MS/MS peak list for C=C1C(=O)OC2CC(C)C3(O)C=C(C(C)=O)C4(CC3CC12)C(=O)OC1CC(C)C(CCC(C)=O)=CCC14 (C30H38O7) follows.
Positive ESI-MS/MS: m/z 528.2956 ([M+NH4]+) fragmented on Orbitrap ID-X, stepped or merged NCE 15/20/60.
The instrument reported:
ProductMz | Height | assignment
119.0854 | 100 | C9H11+
177.1278 | 65 | C12H17O+
159.1170 | 51 | C12H15+
511.2702 | 48 | C30H39O7+
493.2591 | 37 | C30H37O6+
475.2488 | 22 | C30H35O5+
105.0697 | 18 | C8H9+
429.2436 | 17 | C29H33O3+
91.0541 | 16 | C7H7+
299.1288 | 15 | C18H19O4+
447.2541 | 15 | C29H35O4+
131.0855 | 12 | C10H11+
431.2590 | 12 | C29H35O3+
175.1122 | 11 | C12H15O+
457.2385 | 10 | C30H33O4+
117.0698 | 9 | C9H9+
